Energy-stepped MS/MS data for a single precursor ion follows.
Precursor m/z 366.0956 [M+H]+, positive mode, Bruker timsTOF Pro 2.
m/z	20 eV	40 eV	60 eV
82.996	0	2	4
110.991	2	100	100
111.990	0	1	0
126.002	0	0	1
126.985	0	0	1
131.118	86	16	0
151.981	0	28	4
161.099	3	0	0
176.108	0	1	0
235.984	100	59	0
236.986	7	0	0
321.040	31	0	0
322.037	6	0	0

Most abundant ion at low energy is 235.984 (C10H6NO2S2+); at high energy it is 110.991 (C5H3OS+).
{"formula": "C16H19N3O3S2", "name": "N-(3-{ethyl[(ethylcarbamoyl)methyl]carbamoyl}thiophen-2-yl)thiophene-2-carboxamide", "smiles": "CCNC(=O)CN(CC)C(=O)c1ccsc1NC(=O)c1cccs1"}
